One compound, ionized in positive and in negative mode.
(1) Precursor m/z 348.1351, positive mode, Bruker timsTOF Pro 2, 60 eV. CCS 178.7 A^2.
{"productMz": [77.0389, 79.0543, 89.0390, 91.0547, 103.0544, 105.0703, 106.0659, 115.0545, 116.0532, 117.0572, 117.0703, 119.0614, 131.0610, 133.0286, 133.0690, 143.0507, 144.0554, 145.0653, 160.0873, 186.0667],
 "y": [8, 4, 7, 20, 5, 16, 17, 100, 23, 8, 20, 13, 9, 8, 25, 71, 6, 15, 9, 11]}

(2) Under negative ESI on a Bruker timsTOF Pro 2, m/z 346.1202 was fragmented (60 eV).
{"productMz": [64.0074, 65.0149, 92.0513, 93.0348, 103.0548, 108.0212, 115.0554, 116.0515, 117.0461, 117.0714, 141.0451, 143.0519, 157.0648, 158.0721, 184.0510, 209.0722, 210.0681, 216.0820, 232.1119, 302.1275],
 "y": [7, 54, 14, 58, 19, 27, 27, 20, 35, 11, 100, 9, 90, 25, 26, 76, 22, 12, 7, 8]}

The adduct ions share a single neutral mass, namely 347.1278 from 348.1351 as [M+H]+; 347.1275 from 346.1202 as [M-H]-.
Q: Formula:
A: C20H17N3O3
Q: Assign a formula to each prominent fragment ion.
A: from the [M-H]- precursor, 209.0722 C13H9N2O-; 157.0648 C11H9O-; 141.0451 C9H5N2-; 93.0348 C6H5O-; 65.0149 C3HN2-
Q: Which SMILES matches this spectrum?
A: O=C(Nc1ccnn1-c1ccccc1)C1(C)Cc2ccccc2C(=O)O1
Q: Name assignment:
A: 3-methyl-1-oxo-N-(1-phenyl-1H-pyrazol-5-yl)-3,4-dihydro-1H-2-benzopyran-3-carboxamide
